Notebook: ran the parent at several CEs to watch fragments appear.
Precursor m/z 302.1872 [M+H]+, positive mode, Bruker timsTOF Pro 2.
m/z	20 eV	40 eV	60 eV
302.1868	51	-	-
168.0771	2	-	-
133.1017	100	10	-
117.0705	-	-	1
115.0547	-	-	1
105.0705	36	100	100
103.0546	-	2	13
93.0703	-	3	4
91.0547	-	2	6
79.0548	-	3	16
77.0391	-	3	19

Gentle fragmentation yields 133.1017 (C10H13+) as the main ion, while stronger fragmentation makes 105.0705 (C8H9+) the main ion.
formula: C17H23N3O2
smiles: CC(C)c1ccccc1CN1CCC(c2n[nH]c(=O)o2)CC1
name: 5-(1-{[2-(propan-2-yl)phenyl]methyl}piperidin-4-yl)-2,3-dihydro-1,3,4-oxadiazol-2-one
